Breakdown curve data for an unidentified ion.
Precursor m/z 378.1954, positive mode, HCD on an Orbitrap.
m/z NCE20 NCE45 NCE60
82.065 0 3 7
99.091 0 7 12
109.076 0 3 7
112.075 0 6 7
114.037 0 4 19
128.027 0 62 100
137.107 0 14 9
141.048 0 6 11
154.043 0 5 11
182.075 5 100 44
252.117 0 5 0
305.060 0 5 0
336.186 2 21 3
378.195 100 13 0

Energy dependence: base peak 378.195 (C18H28N5O2S+) at low CE -> 128.027 (C4H6N3S+) at high CE.
{"adduct": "[M+H]+", "fragments": "336.186 C16H26N5OS+, 182.075 C8H12N3S+, 154.043 C6H8N3S+, 141.048 C6H9N2S+, 137.107 C8H13N2+, 128.027 C4H6N3S+, 99.091 C5H11N2+", "formula": "C18H27N5O2S", "smiles": "CC(=O)N1CCN(CC#CCOC2CCN(c3nc(C)ns3)CC2)CC1", "name": "1-[4-(4-{[1-(3-methyl-1,2,4-thiadiazol-5-yl)piperidin-4-yl]oxy}but-2-yn-1-yl)piperazin-1-yl]ethan-1-one"}
